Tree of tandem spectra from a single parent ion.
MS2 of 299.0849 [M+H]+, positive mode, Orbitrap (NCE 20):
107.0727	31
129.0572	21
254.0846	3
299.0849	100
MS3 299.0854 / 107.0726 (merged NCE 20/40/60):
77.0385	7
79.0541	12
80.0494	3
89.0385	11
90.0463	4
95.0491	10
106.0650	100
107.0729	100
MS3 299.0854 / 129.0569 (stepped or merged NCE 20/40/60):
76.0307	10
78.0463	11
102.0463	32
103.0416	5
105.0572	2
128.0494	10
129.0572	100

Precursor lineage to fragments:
C16H15N2O2S+, minus C9H6NO2S gives C7H9N+
C16H15N2O2S+, minus C7H8NO2S gives C9H7N+
So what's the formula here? C16H14N2O2S. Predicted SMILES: c1(S(=O)(=O)Nc2ccccc2C)cccc2ncccc12.
